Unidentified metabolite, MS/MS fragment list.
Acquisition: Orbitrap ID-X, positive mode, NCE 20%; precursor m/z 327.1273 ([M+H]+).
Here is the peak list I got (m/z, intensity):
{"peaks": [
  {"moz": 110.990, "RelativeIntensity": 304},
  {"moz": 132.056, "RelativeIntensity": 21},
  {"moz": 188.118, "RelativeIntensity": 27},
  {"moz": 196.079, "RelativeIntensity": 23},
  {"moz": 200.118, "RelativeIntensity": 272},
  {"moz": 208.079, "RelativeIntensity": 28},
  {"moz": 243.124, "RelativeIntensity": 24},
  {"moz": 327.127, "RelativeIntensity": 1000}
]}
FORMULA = C17H18N4OS
SMILES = N#Cc1cccnc1N1CCC(CNC(=O)c2cccs2)CC1
